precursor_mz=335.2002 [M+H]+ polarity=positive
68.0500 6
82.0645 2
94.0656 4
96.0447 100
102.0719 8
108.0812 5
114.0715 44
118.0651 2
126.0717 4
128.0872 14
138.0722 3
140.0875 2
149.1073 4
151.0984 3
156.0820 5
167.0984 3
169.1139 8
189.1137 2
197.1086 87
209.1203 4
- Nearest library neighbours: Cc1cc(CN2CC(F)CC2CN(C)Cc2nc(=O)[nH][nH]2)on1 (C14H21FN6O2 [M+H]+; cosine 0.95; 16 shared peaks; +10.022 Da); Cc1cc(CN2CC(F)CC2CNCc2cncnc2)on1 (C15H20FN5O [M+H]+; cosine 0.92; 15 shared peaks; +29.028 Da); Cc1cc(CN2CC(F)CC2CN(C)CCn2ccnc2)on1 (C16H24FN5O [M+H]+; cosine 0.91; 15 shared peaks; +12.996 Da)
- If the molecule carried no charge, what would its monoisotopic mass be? 334.1917
- Which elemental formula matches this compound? C16H23FN6O
- Candidate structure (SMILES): Cc1cc(CN2CC(F)CC2CN(C)Cc2nccc(N)n2)on1
- Instrument: Bruker timsTOF Pro 2
- Energy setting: 40 eV
- Collision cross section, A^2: 173.8
